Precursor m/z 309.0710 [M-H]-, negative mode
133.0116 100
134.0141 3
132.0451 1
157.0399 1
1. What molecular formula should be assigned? C17H14N2O2S
2. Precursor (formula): C17H13N2O2S-
3. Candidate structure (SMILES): Cc1ccc(C(N)=O)cc1NC(=O)c1csc2ccccc12
4. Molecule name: N-(5-carbamoyl-2-methylphenyl)-1-benzothiophene-3-carboxamide
5. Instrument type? Bruker timsTOF Pro 2
6. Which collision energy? 60 eV
7. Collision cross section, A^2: 174.5
